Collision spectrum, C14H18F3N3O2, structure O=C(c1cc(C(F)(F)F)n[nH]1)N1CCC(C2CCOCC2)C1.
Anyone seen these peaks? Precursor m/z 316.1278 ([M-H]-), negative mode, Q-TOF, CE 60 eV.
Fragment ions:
# s, > 30 %
65.015 135.017 162.005 190.024 230.055 316.128
# m, 5–30 %
66.999 94.994 134.009 148.024 160.013 163.012 176.020 189.016 204.039 268.116
CCS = 175.2
